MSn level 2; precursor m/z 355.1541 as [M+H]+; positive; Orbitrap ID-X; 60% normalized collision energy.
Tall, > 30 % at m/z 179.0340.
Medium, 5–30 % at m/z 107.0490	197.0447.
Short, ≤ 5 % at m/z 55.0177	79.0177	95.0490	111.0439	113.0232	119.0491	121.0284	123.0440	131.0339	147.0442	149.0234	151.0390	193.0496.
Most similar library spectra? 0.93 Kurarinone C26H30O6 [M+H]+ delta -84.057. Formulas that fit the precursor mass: C21H22O5 (+0.3 ppm), C9H22F4N6O2S (+2.0 ppm), C16H22F4O4 (+4.0 ppm); 33 CHNOPSFCl formulas within 5 ppm. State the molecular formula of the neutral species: C21H22O5. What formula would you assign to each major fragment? 179.0340 C9H7O4+; 151.0390 C8H7O3+; 107.0490 C7H7O+. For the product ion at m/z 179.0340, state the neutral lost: C12H16O. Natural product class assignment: Shikimates and Phenylpropanoids / Flavonoids. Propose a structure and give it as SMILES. COc1cc(O)c(CC=C(C)C)c2c1C(=O)CC(c1ccc(O)cc1)O2. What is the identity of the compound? Isoxanthohumol(Sophora). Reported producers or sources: Humulus lupulus, Sophora flavescens, Megaselia flavescens.
